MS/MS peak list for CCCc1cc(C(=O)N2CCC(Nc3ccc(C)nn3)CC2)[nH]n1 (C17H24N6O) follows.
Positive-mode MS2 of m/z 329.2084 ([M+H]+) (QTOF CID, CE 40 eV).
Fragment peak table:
84.081/6(C5H10N+) 110.072/13(C5H8N3+) 137.072/100(C7H9N2O+) 176.119/2(C10H14N3+) 193.146/5(C10H17N4+)
